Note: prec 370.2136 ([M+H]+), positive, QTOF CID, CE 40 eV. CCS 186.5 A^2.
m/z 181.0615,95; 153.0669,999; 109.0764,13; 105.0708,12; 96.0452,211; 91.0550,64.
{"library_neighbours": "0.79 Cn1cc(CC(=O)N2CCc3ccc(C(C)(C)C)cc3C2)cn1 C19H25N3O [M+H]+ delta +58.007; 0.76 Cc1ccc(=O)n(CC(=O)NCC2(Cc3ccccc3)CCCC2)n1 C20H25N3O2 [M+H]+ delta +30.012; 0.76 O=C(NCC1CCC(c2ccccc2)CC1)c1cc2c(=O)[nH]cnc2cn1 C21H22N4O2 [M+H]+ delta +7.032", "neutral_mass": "369.2052", "candidate_formulas": "C21H27N3O3 (+2.9 ppm), C17H33ClFNO4 (-5.1 ppm), C21H30ClF2N (+7.7 ppm); 44 CHNOPSFCl formulas within 10 ppm", "formula": "C21H27N3O3", "smiles": "Cc1cn(C)c(=O)n(CC(=O)NCC2(c3ccccc3)CCCCC2)c1=O"}
